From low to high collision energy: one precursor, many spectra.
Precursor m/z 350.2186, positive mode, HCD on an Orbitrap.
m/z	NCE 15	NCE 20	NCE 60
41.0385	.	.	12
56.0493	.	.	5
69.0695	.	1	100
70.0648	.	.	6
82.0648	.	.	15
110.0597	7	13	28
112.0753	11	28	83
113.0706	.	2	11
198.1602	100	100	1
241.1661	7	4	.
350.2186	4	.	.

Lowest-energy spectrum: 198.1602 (C10H20N3O+) on top. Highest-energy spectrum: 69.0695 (C5H9+) on top.
{"adduct": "[M+H]+", "formula": "C17H27N5O3", "smiles": "C1CN(C(=O)NCc2cnc(CC)o2)CCN1C(=O)N1CCCCC1"}
